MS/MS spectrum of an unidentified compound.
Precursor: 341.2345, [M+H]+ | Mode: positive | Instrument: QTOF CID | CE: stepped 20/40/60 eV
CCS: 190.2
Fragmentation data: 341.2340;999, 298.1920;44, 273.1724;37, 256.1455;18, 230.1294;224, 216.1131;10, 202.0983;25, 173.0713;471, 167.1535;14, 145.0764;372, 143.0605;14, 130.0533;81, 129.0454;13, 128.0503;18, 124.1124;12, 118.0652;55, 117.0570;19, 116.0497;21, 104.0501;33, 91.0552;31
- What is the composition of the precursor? C20H29N4O+
- Base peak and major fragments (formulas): 298.1920 C18H24N3O+, 273.1724 C15H21N4O+, 230.1294 C13H16N3O+, 173.0713 C10H9N2O+, 145.0764 C9H9N2+, 130.0533 C8H6N2+, 118.0652 C8H8N+, 104.0501 C7H6N+
- Precursor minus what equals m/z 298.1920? C2H5N
- Chemical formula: C20H28N4O
- Degree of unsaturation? 9
- What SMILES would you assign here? N1(C(=O)c2cc(C#N)cc(N(C)C)c2)CCCN(CC2CCC2)CC1
- Name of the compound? 3-[4-(cyclobutylmethyl)-1,4-diazepane-1-carbonyl]-5-(dimethylamino)benzonitrile
